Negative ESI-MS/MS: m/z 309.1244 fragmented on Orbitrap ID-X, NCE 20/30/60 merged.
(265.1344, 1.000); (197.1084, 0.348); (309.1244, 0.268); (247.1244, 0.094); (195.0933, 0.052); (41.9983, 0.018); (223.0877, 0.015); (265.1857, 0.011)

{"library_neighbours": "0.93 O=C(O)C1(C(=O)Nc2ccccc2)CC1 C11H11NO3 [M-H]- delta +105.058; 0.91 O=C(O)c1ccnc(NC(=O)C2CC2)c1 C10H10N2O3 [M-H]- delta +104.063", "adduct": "[M-H]-", "candidate_formulas": "C18H18N2O3 (-0.2 ppm), C10H19F5N2O3 (+0.3 ppm), C6H18F4N8S (+1.8 ppm), C13H19ClN6O (+2.5 ppm); 20 CHNOPSFCl formulas within 5 ppm", "formula": "C18H18N2O3", "fragments": "265.1344 C17H17N2O-; 247.1244 C17H15N2-; 197.1084 C13H13N2-", "smiles": "Cc1ccc(Cc2ccccn2)cc1NC(=O)C1(C(=O)O)CC1"}
